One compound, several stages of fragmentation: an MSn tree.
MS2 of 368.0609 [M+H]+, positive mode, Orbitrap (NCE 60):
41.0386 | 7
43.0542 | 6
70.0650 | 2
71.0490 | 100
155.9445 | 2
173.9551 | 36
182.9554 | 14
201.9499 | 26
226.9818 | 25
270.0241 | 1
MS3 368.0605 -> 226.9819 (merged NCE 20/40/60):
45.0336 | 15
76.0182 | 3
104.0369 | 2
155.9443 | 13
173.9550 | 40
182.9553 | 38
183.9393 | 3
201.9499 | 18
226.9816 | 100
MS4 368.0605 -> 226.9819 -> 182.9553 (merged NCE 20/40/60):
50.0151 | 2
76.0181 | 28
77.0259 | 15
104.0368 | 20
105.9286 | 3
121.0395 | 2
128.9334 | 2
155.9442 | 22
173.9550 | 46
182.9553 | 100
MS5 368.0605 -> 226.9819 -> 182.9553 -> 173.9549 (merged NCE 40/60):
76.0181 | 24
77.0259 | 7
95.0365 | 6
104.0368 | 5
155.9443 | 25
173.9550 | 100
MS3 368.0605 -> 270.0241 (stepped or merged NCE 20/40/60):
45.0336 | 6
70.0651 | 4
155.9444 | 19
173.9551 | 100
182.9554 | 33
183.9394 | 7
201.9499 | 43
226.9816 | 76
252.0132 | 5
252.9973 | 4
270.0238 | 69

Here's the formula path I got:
C15H19BrN3O3+ -(C7H11NO2)-> C8H8BrN2O+ -(C2H4O)-> C6H4BrN2+
C15H19BrN3O3+ -(C5H6O2)-> C10H13BrN3O+
1. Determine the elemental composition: C15H18BrN3O3
2. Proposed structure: O=C(c1ccc(Br)cn1)N1CCN(C(=O)C2CCCO2)CC1
